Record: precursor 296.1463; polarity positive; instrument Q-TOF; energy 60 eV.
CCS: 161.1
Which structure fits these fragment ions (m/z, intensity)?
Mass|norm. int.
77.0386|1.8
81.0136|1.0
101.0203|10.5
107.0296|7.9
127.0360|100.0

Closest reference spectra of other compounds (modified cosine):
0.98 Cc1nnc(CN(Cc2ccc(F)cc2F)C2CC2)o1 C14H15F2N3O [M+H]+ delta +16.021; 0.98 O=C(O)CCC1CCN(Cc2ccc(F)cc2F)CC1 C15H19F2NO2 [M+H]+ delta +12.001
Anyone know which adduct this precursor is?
[M+H]+
Candidate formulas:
C19H21NS (-1.5 ppm), C16H19F2NO2 (+2.2 ppm), C6H17F4N7O2 (+3.5 ppm), C22H17N (+9.9 ppm); 22 CHNOPSFCl formulas within 10 ppm
Deduce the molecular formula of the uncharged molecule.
C16H19F2NO2
In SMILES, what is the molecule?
O=C(O)C1CC2CCCCC2N1Cc1ccc(F)cc1F
Name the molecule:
1-[(2,4-difluorophenyl)methyl]-octahydro-1H-indole-2-carboxylic acid
